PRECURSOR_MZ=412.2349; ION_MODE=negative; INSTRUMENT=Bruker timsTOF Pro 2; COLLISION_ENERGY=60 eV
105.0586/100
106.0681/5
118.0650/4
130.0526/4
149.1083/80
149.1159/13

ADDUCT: [M+HCOO]-
FORMULA: C21H29N5O
SMILES: CN(C)Cc1cccc(NC(=O)NC2CCN(Cc3ccccn3)CC2)c1
